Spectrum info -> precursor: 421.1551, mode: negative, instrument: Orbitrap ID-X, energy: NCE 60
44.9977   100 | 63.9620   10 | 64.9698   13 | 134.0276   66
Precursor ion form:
[M+HCOO]-
Candidate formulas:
C18H24N4O3S (0.0 ppm), C15H28ClF3N2OS (+1.6 ppm), C20H25ClN2O3 (+4.1 ppm); 50 CHNOPSFCl formulas within 5 ppm
Elemental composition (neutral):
C18H24N4O3S
Canonical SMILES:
c1c(CCCNC(=O)c2cccc(S(=O)(=O)N3CCCC3)c2)cnn1C
